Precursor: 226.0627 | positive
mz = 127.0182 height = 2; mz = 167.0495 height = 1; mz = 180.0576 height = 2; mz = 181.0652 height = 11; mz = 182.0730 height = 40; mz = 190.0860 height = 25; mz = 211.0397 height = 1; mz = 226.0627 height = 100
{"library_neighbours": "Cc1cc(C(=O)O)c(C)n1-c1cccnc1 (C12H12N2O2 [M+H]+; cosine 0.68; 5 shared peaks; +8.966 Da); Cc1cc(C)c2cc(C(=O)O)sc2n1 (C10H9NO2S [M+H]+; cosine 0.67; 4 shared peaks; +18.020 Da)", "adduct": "[M+H]+", "candidate_formulas": "C11H12ClNO2 (-1.0 ppm), C9H8FN3O3 (+2.0 ppm), C6H13Cl2N5 (+2.8 ppm), C7H10F3N3S (+3.0 ppm); 6 CHNOPSFCl formulas within 5 ppm", "formula": "C11H12ClNO2", "fragments": "190.0860 C11H12NO2+; 182.0730 C10H13ClN+; 181.0652 C10H12ClN+", "neutral_losses": "ClH (hydrogen chloride) to 190.0860; CO2 (carbon dioxide) to 182.0730", "rdbe": "6", "smiles": "CC1(C)C(C(=O)O)C1c1ccncc1Cl", "instrument": "Orbitrap ID-X", "collision_energy": "20% (normalized)"}
